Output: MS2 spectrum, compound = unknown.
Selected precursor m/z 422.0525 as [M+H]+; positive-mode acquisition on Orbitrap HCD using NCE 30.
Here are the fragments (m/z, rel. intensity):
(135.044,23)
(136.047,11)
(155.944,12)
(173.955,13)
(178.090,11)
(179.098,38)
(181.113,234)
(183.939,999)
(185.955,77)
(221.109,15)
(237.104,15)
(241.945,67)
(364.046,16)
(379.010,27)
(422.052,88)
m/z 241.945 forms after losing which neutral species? C10H13FN2
Which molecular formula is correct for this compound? C18H17BrFN3O3
Double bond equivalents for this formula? 11
Can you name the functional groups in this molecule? ester, amide, aniline nitrogen, benzene ring, pyridine, piperazine, aryl fluoride
What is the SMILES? O=C(OCC(=O)N1CCN(c2ccc(F)cc2)CC1)c1cncc(Br)c1
